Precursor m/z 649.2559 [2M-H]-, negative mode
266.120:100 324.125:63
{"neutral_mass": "325.1314", "formula": "C19H19NO4", "fragments": "324.125 C19H18NO4-; 266.120 C17H16NO2-", "smiles": "Cc1cccc2c1CCCN2C(=O)c1ccc(OCC(=O)O)cc1", "instrument": "Bruker timsTOF Pro 2", "collision_energy": "20/40/60 eV combined", "ccs": "240.2"}
